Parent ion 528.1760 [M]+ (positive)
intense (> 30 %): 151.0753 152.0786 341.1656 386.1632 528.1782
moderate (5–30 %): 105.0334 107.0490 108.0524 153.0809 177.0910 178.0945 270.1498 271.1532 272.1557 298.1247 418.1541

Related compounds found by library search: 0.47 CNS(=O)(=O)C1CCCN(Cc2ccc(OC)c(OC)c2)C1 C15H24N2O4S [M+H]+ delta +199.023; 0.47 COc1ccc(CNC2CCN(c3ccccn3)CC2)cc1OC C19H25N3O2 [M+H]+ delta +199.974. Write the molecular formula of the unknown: C29H26N3O7+. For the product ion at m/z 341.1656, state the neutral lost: C6H5NO6. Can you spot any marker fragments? 105.0334 = benzoyl. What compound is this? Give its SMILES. CN(C)c1ccc2c(-c3ccc(C(=O)ON4C(=O)CCC4=O)cc3C(=O)O)c3ccc(=[N+](C)C)cc-3oc2c1. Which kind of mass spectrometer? Orbitrap ID-X, MSn scans merged into one pseudo-MS2. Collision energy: stepped or merged NCE 20/40/45/60.
